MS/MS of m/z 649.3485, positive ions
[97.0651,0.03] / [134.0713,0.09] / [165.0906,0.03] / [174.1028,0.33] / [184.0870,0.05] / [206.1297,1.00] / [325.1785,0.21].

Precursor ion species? [2M+H]+
Neutral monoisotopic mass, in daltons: 324.1699
Suggest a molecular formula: C17H20N6O
Exam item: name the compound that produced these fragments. 5-({[(2S,4S)-4-methoxy-1-(6-methylpyrimidin-4-yl)pyrrolidin-2-yl]methyl}amino)pyridine-2-carbonitrile
Predicted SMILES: COC1CC(CNc2ccc(C#N)nc2)N(c2cc(C)ncn2)C1
Which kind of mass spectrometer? Bruker timsTOF Pro 2
Collision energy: 60 eV
CCS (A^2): 240.9
